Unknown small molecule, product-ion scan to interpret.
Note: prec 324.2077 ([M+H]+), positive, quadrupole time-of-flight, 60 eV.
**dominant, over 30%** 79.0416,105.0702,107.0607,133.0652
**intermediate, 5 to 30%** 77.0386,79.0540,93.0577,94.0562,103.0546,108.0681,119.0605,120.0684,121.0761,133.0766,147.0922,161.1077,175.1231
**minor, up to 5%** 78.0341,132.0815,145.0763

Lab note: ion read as [M+H]+, so M = 324.2077 - 1.0073 = 323.2004 Da.
Against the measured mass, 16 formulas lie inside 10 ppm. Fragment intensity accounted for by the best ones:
C17H26FN3O2 -1.5 ppm, 98%
C20H25N3O +2.0 ppm, 98%
C17H29N3OS -8.4 ppm, 100%
Tied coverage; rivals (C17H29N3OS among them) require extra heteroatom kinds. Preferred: C20H25N3O, +2.0 ppm, RDBE 10.
Product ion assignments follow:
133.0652 C9H9O+, loss of C11H17N3
108.0681 C6H8N2+, loss of C14H18NO
107.0607 C6H7N2+, loss of C14H19NO
105.0702 C8H9+, loss of C12H17N3O
79.0540 C6H7+, loss of C14H19N3O
79.0416 C5H5N+, loss of C15H21N2O
77.0386 C6H5+, loss of C14H21N3O; phenyl
Which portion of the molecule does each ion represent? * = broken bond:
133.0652 *C(=O)c1cc(C)cc(C)c1
105.0702 *c1cc(C)cc(C)c1
79.0416 *c1ccncc1
Hit: 3,5-dimethyl-N-{[1-(pyridin-4-yl)piperidin-4-yl]methyl}benzamide, C20H25N3O, Cc1cc(C)cc(C(=O)NCC2CCN(c3ccncc3)CC2)c1
